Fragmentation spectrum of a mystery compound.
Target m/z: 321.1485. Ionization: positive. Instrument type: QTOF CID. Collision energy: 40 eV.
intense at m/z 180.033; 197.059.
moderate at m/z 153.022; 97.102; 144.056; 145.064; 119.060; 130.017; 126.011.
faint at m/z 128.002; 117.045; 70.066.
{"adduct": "[M+H]+", "formula": "C16H21ClN4O", "smiles": "CC(C)(C(=O)NCCc1cnc2c(Cl)cnn2c1)C1CCC1"}
